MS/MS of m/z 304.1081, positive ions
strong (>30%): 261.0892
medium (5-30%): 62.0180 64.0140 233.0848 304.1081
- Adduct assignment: [M+H]+
- Formula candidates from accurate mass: C18H13N3O2 (+0.2 ppm), C8H11F2N9O2 (+1.5 ppm), C13H13F4N3O (+4.4 ppm); 24 CHNOPSFCl formulas within 5 ppm
- Formula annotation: C18H13N3O2
- Inferred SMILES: COc1ccc(-c2cc3c(=O)[nH]c4ccccc4c3nn2)cc1
- MS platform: Orbitrap ID-X
- Collision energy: NCE 60%
